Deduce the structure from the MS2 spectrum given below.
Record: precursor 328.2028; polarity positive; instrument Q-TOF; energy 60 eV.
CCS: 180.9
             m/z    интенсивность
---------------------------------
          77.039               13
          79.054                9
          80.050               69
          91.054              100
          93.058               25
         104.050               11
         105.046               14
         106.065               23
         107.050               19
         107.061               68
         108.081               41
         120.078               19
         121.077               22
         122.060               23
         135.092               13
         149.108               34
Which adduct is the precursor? [M+H]+
Which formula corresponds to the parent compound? C19H25N3O2
Groups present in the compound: urea; benzene ring; pyridine
SMILES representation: CCOc1ccccc1CNC(=O)N(C)C(CC)c1ccncc1
